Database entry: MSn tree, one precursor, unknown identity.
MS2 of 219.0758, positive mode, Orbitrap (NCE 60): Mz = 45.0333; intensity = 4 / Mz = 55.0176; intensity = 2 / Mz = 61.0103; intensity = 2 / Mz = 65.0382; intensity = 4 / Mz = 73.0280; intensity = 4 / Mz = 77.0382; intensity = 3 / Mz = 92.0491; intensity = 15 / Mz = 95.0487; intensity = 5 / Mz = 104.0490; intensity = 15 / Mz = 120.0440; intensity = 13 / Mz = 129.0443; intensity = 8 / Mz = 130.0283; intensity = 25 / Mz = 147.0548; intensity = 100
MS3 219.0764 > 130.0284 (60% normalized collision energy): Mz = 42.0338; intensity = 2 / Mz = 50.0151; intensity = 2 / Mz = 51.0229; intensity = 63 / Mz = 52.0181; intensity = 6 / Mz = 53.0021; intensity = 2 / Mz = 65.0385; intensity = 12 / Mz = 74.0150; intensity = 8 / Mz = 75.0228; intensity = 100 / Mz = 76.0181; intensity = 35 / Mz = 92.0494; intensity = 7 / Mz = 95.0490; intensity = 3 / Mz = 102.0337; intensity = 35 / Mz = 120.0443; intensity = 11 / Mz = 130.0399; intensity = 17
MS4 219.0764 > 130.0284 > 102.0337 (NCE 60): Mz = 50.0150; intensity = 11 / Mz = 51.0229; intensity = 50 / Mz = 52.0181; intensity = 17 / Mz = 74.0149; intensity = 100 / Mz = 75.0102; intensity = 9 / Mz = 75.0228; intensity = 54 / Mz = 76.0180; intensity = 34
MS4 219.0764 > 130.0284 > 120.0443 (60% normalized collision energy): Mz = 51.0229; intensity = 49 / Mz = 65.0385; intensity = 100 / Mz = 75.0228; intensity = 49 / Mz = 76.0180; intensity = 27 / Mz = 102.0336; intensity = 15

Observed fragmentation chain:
C11H11N2O3+ -(C3H7NO2)-> C8H4NO+ -(CO)-> C7H4N+
1. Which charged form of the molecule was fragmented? [M+H]+
2. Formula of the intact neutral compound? C11H10N2O3
3. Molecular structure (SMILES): O=C(O)CCn1cnc2ccccc2c1=O
